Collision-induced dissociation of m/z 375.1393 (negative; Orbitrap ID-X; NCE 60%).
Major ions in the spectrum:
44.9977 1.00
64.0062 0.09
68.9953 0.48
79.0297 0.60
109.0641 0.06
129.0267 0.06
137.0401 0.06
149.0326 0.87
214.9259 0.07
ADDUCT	[M+HCOO]-
NEUTRAL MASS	330.1416
CANDIDATE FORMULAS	C13H17F3N6O (-1.5 ppm), C9H23ClN6O5 (-2.3 ppm), C9H24FN6O2PS (+2.4 ppm), C15H21ClF2N4 (-3.6 ppm), C15H26ClF3S (+4.6 ppm); 31 CHNOPSFCl formulas within 5 ppm
FORMULA	C13H17F3N6O
FRAGMENTS	149.0326 C5H4F3N2-; 129.0267 C5H3F2N2-; 79.0297 C4H3N2-; 68.9953 CF3-
SMILES	n1c(CC)c(NC(=O)NCc2cc(C(F)(F)F)nn2C)cn1C
NAME	3-(3-ethyl-1-methyl-1H-pyrazol-4-yl)-1-{[1-methyl-3-(trifluoromethyl)-1H-pyrazol-5-yl]methyl}urea
